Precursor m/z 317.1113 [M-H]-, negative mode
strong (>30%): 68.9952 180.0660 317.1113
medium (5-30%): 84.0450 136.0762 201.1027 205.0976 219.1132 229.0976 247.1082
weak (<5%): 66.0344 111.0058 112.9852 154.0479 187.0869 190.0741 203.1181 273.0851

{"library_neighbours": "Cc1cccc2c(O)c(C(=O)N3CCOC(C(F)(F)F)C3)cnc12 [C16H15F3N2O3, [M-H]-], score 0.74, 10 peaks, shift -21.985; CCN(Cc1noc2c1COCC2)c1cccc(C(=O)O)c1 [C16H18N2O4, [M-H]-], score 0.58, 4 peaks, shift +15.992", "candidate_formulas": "C19H20ClFO (-0.3 ppm), C14H17F3N2O3 (-1.7 ppm), C15H21F2O3P (-3.3 ppm); 28 CHNOPSFCl formulas within 5 ppm", "formula": "C14H17F3N2O3", "fragments": "247.1082 C13H15N2O3-; 229.0976 C13H13N2O2-; 219.1132 C12H15N2O2-; 205.0976 C11H13N2O2-; 201.1027 C12H13N2O-; 136.0762 C8H10NO-; 84.0450 C4H6NO-; 68.9952 CF3-", "rdbe": "6", "smiles": "CC(C)c1ccc(C(=O)N2CCOC(C(F)(F)F)C2)c(=O)[nH]1", "instrument": "Orbitrap ID-X", "collision_energy": "NCE 30"}
